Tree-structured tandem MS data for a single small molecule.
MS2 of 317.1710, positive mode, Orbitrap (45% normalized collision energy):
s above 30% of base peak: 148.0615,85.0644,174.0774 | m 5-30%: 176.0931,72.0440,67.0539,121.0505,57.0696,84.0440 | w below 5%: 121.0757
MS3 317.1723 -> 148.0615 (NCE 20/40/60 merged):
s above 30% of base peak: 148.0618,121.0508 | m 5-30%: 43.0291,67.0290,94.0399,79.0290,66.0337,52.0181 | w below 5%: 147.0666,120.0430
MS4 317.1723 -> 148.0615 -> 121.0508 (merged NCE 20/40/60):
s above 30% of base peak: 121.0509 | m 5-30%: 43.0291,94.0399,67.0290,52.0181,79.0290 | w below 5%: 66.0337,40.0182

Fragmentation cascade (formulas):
C15H21N6O2+ -(C9H15NO2)-> C6H6N5+ -(CHN)-> C5H5N4+
Q: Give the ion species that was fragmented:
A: [M+H]+
Q: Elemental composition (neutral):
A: C15H20N6O2
Q: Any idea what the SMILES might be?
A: CN(C(=O)C1CCCCO1)C1CN(c2ccc3nncn3n2)C1
